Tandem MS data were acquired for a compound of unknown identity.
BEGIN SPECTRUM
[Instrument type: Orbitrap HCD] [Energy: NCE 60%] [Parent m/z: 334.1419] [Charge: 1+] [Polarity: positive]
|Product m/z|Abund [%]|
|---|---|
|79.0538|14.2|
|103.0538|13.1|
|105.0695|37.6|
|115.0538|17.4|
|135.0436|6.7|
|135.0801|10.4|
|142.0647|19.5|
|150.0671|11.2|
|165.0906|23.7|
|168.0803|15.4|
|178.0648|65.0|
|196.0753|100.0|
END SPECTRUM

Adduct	[M+H]+
Neutral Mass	333.1365
Formula	C21H19NO3
Groups	lactam; methoxy; benzene ring
Smiles	COc1ccc(C2CC(=O)Nc3ccc4ccccc4c32)c(OC)c1
